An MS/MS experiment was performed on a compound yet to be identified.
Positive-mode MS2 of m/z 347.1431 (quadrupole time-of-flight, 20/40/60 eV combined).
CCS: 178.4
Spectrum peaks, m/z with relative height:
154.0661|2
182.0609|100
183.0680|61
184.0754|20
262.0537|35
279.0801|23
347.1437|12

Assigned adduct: [M+H]+. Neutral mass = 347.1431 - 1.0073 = 346.1358 Da.
Of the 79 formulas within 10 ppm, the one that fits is C18H22N2O3S (+2.1 ppm, RDBE 9).
Going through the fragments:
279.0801 C13H15N2O3S+, loss of C5H8
262.0537 C13H12NO3S+, loss of C5H11N
184.0754 C12H10NO+, loss of C6H13NO2S
183.0680 C12H9NO+, loss of C6H14NO2S
182.0609 C12H8NO+, loss of C6H15NO2S
Substructure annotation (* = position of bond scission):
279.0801 *NCc1cccnc1Oc1cccc(S(C)(=O)=O)c1
262.0537 *Cc1cccnc1Oc1cccc(S(C)(=O)=O)c1
184.0754 *Cc1cccnc1Oc1cccc(*)c1
183.0680 *Cc1cccnc1Oc1cccc(*)c1
Compound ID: (1-cyclopropylethyl)({[2-(3-methanesulfonylphenoxy)pyridin-3-yl]methyl})amine; molecular formula C18H22N2O3S; SMILES CC(NCc1cccnc1Oc1cccc(S(C)(=O)=O)c1)C1CC1
